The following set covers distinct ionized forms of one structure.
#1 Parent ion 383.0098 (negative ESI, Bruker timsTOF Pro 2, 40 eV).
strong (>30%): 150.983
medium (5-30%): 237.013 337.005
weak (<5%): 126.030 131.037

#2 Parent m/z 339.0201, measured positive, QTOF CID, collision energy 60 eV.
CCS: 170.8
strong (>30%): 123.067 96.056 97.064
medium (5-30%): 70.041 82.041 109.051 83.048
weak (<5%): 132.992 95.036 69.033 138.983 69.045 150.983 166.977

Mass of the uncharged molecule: 338.0116 from 383.0098 as [M+HCOO]-, 338.0128 from 339.0201 as [M+H]+.
formula	C10H9F3N4O2S2
fragments	from the [M+HCOO]- precursor, 337.005 C10H8F3N4O2S2-; 150.983 C5H2F3S-
smiles	O=S(=O)(c1ccc(C(F)(F)F)s1)N1CCn2cnnc2C1
